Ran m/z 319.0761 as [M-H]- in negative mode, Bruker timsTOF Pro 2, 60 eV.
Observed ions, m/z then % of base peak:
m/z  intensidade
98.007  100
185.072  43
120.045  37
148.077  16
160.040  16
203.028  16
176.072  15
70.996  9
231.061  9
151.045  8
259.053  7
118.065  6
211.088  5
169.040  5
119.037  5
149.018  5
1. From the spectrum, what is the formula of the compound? C15H16N2O4S
2. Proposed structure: Cc1csc(C2CCCCN2C(=O)c2cc(C(=O)O)co2)n1
